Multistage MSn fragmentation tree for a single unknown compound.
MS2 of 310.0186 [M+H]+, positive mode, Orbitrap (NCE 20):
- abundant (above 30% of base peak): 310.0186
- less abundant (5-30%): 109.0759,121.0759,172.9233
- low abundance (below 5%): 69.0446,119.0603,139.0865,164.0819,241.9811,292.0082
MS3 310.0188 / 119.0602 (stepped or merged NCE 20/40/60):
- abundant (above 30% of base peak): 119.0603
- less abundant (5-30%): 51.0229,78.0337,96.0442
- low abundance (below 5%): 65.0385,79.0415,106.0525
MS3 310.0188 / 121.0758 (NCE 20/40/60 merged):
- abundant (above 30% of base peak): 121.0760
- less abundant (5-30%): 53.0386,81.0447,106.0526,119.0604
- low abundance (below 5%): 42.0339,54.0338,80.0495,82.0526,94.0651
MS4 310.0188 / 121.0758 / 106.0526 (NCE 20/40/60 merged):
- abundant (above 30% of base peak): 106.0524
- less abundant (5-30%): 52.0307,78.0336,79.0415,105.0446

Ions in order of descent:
C12H13BrN3O2+, minus C5H6BrNO2 gives C7H7N2+
C12H13BrN3O2+, minus C5H4BrNO2 gives C7H9N2+, minus CH3 gives C6H6N2+
- Formula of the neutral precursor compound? C12H12BrN3O2
- Can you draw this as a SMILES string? O=C(c1ccc(Br)o1)N1CC(Cn2ccnc2)C1
